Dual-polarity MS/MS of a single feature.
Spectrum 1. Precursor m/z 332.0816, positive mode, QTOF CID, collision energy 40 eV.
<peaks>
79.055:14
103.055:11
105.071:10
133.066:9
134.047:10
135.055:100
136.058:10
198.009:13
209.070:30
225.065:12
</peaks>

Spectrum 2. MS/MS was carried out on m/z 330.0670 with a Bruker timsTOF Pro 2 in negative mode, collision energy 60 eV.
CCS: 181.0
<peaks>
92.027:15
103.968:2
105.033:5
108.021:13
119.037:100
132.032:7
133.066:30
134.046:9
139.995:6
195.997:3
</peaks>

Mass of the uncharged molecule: 331.0743 from 332.0816 as [M+H]+; 331.0743 from 330.0670 as [M-H]-.
Question: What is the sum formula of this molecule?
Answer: C14H13N5O3S
Question: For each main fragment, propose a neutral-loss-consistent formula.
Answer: from the [M+H]+ precursor, 198.009 C5H4N5O2S+, 134.047 C5H4N5+, 105.071 C8H9+, 103.055 C8H7+, 79.055 C6H7+
Question: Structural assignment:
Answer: O=S(=O)(Nc1nc2ncccn2n1)c1ccc(OC2CC2)cc1
